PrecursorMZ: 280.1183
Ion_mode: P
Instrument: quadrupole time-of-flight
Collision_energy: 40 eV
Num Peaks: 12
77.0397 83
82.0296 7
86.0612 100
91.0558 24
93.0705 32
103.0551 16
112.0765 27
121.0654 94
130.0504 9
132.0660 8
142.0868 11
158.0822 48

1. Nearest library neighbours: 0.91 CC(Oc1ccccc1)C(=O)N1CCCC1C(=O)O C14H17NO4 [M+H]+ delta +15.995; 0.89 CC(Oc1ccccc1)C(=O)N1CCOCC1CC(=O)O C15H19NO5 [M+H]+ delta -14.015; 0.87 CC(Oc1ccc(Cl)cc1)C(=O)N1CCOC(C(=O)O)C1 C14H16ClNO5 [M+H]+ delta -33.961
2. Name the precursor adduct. [M+H]+
3. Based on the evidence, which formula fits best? C14H17NO5
4. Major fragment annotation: 158.0822 C7H12NO3+, 121.0654 C8H9O+, 112.0765 C6H10NO+, 103.0551 C8H7+, 93.0705 C7H9+, 91.0558 C7H7+, 86.0612 C4H8NO+, 77.0397 C6H5+
5. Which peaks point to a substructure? 77.0397 = phenyl
6. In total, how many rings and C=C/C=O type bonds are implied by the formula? 7
7. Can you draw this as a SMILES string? CC(Oc1ccccc1)C(=O)N1CCOC(C(=O)O)C1
